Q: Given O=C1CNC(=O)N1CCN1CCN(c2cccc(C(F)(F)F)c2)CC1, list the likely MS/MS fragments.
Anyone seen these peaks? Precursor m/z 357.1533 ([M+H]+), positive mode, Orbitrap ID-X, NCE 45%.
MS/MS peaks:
INTENSE [over 30%]: 127.0497, 99.0549
MODERATE [5 to 30%]: 188.0680, 170.0921
FAINT [up to 5%]: 357.1527, 231.1101, 228.0869, 44.0493
